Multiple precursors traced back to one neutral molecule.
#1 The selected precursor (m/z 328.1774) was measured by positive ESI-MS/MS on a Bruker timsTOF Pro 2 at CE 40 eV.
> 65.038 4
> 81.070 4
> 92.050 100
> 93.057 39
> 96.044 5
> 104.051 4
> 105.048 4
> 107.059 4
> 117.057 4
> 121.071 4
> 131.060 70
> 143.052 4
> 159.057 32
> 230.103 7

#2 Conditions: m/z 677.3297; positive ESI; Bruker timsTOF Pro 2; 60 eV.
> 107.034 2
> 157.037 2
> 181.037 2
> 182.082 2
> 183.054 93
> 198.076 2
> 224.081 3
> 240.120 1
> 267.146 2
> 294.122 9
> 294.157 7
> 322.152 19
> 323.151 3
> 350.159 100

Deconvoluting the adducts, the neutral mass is 327.1701 from 328.1774 as [M+H]+; 327.1702 from 677.3297 as [2M+Na]+.
FORMULA	C17H21N5O2
FRAGMENTS	from the [M+H]+ precursor, 230.103 C11H12N5O+; 117.057 C8H7N+; 96.044 C5H6NO+; 92.050 C6H6N+; 65.038 C5H5+
SMILES	CC1(C2CC2)COCCN1C(=O)c1cn(Cc2ccccn2)nn1
